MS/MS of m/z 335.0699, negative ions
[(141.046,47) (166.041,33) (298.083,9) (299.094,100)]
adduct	[M-H]-
formula	C18H13ClN4O
groups	benzene ring; pyridine; pyrazole; pyrimidine
smiles	Cc1cccc2c(=O)[nH]c(C(Cl)=Cc3cnn4ccccc34)nc12
name	2-(1-chloro-2-{pyrazolo[1,5-a]pyridin-3-yl}ethenyl)-8-methyl-3,4-dihydroquinazolin-4-one
instrument	Bruker timsTOF Pro 2
collision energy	40 eV
ccs	174.9
